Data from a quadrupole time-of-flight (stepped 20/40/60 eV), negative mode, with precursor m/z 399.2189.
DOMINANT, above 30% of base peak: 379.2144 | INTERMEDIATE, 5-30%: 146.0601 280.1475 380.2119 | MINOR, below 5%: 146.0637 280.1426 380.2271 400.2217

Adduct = [M-H]-
Neutral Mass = 400.2275
Candidate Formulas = C25H36S2 (+0.8 ppm), C18H34F2O7 (-2.7 ppm), C22H29FN4O2 (-3.2 ppm), C17H35ClF2N4S (+5.7 ppm); 71 CHNOPSFCl formulas within 10 ppm
Formula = C22H29FN4O2
Smiles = CC(C(=O)NCC1CC(=O)N(C(C)(C)C)C1c1cnn(C)c1)c1ccccc1F
